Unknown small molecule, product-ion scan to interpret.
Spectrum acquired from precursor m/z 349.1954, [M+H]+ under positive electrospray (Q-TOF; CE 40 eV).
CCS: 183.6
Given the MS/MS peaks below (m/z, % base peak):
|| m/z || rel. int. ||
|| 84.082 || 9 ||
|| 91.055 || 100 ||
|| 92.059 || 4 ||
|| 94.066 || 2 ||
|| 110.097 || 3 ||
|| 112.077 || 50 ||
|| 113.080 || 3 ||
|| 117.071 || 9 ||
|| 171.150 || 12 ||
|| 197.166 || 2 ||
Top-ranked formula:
C19H28N2O2S
Predicted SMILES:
CCCNC(=O)C1CCN(C(=O)C(C)SCc2ccccc2)CC1
Structure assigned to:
1-[2-(benzylsulfanyl)propanoyl]-N-propylpiperidine-4-carboxamide
